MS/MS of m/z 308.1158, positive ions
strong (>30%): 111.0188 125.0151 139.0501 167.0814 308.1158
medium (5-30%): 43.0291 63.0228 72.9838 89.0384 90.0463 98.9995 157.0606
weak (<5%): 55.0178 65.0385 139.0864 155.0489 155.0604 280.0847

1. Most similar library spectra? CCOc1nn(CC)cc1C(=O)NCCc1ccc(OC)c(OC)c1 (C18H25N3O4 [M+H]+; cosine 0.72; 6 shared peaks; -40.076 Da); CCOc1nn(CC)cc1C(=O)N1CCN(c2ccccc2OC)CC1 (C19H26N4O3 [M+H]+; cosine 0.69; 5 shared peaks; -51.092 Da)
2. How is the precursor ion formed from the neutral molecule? [M+H]+
3. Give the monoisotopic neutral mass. 307.1088
4. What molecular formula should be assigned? C15H18ClN3O2
5. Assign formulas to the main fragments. 167.0814 C8H11N2O2+; 139.0501 C6H7N2O2+; 125.0151 C7H6Cl+
6. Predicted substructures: amide, benzene ring, pyrazole, aryl chloride
7. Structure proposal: CCOc1nn(CC)cc1C(=O)NCc1ccc(Cl)cc1
8. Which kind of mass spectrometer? Orbitrap ID-X, MSn scans merged into one pseudo-MS2
9. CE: NCE 20/30/40/60 merged
